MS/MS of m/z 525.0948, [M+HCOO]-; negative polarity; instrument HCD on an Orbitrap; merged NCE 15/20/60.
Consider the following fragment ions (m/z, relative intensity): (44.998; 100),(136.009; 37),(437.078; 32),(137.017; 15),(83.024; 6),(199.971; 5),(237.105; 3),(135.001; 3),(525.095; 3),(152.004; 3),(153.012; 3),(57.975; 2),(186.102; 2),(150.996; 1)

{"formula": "C20H24N4O4S3", "smiles": "Cc1nc(-c2cc(S(=O)(=O)N3CCC(C(=O)NCCc4cccs4)CC3)c(C)s2)no1"}
